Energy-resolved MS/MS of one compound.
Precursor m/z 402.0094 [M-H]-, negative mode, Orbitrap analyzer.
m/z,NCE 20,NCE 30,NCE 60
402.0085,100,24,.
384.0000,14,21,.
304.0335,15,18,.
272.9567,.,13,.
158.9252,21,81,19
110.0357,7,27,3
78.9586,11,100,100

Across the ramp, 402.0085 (C9H14N3O11P2-) is the base peak at the low end and 78.9586 (O3P-) at the high end.
FRAGMENTS	384.0000 C9H12N3O10P2-; 304.0335 C9H11N3O7P-; 272.9567 C5H7O9P2-; 158.9252 HO6P2-; 110.0357 C4H4N3O-; 78.9586 O3P-
FORMULA	C9H15N3O11P2
CLASS	Nucleosides, nucleotides, and analogues > Pyrimidine nucleotides > Pyrimidine ribonucleotides
NP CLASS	Carbohydrates > Nucleosides > Pyrimidine nucleos(t)ides
NAME	Cytidine 5'-diphosphate
SMILES	Nc1ccn(C2OC(COP(=O)(O)OP(=O)(O)O)C(O)C2O)c(=O)n1
